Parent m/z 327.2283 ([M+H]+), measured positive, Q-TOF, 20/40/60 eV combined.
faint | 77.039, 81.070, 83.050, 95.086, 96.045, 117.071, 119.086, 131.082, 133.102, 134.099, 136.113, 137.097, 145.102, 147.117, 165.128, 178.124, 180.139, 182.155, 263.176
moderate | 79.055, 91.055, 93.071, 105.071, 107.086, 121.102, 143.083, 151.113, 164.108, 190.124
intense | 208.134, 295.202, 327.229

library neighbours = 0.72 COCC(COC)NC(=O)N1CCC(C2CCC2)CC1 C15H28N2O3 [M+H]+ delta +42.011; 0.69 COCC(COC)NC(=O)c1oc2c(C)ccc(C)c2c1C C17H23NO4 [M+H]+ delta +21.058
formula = C17H30N2O4
fragments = 295.202 C16H27N2O3+, 208.134 C12H18NO2+, 190.124 C12H16NO+, 151.113 C10H15O+, 121.102 C9H13+, 93.071 C7H9+, 91.055 C7H7+, 79.055 C6H7+
smiles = COCC(COC)NC(=O)N1CC2(CCOCC2)C2CCCC21
name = rac-(3aR,6aR)-N-(1,3-dimethoxypropan-2-yl)-hexahydro-1H-spiro[cyclopenta[b]pyrrole-3,4'-oxane]-1-carboxamide
